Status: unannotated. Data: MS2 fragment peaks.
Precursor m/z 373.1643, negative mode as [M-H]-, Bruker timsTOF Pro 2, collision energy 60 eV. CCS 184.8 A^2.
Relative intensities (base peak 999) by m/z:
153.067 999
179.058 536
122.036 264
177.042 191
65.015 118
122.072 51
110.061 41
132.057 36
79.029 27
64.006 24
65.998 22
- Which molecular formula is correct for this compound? C17H22N6O4
- Suggested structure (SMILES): Cn1c(NCCCN2C(=O)NC3(CCCC3)C2=O)c(C#N)c(=O)n(C)c1=O
